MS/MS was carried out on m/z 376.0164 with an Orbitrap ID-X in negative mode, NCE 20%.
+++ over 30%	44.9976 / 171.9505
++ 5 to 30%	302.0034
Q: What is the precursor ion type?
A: [M+HCOO]-
Q: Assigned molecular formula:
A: C12H10BrN7
Q: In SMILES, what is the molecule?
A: Brc1cnc(NCc2cn(-c3ccncc3)nn2)nc1
